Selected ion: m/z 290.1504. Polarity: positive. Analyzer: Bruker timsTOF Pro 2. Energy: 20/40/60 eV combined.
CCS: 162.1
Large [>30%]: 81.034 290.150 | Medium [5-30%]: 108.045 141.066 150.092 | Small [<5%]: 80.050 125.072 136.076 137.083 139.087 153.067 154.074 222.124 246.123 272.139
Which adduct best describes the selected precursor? [M+H]+
Formula: C15H19N3O3
Write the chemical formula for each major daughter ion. 222.124 C11H16N3O2+, 150.092 C9H12NO+, 141.066 C6H9N2O2+, 108.045 C6H6NO+, 81.034 C5H5O+
SMILES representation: Cn1c(CN(Cc2ccco2)C2CC2)cc(=O)n(C)c1=O
